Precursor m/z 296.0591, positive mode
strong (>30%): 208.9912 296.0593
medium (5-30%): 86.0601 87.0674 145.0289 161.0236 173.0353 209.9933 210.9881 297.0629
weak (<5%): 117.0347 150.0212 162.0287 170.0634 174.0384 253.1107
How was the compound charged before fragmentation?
[M+H]+
Which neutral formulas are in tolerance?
C11H7F2N5O3 (+0.4 ppm), C13H13NO5S (+1.3 ppm), C7H15F2NO7S (-6.5 ppm), C10H15Cl2N3O3 (+9.4 ppm); 49 CHNOPSFCl formulas within 10 ppm
Identify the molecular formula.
C13H13NO5S
Formula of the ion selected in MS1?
C13H14NO5S+
Annotate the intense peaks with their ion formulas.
208.9912 C9H5O4S+; 145.0289 C9H5O2+; 86.0601 C4H8NO+
Which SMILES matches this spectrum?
O=c1ccc2cc(S(=O)(=O)N3CCOCC3)ccc2o1
Known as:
6-(morpholine-4-sulfonyl)-2H-chromen-2-one
Instrument:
Bruker timsTOF Pro 2
CE:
20 eV
Collision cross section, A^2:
162.9
